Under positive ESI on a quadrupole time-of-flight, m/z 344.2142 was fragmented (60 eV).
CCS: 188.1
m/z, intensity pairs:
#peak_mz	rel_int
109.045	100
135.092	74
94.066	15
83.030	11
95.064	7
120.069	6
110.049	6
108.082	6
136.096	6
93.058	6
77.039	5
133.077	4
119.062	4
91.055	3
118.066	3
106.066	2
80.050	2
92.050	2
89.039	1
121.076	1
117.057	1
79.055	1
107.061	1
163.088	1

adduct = [M+H]+
neutral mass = 343.2060
precursor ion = C20H27FN3O+
formula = C20H26FN3O
smiles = Cn1ncc2c1CC(C(=O)N(Cc1cccc(F)c1)C(C)(C)C)CC2
